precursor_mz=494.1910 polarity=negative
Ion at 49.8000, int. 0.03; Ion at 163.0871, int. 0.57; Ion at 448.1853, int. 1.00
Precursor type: [M+HCOO]-. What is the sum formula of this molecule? C23H26F3N3O3. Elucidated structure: O=C(NCc1cc2c([nH]c1=O)CCC2)NC(c1cccc(C(F)(F)F)c1)C1CCOCC1. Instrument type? Orbitrap ID-X. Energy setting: 15% (normalized).
